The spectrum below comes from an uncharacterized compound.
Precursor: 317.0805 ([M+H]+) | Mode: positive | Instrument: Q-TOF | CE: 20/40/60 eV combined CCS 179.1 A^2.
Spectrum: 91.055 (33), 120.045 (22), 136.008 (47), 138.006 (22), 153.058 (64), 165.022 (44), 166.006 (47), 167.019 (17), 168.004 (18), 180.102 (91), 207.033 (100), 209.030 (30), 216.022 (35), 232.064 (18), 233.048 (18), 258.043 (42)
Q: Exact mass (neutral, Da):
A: 316.0727
Q: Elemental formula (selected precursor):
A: C15H14ClN4O2+
Q: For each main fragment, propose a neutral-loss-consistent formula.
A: 207.033 C10H8ClN2O+; 166.006 C8H5ClNO+; 165.022 C8H6ClN2+
Q: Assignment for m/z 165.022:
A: C8H6ClN2+
Q: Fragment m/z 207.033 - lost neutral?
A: C5H6N2O
Q: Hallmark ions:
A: 91.055 = benzyl/tropylium
Q: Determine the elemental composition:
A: C15H13ClN4O2
Q: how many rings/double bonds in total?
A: 11
Q: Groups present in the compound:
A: amide, benzene ring, aryl chloride
Q: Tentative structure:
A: Cc1nc(C(NC(=O)c2ccc[nH]2)c2ccc(Cl)cc2)no1
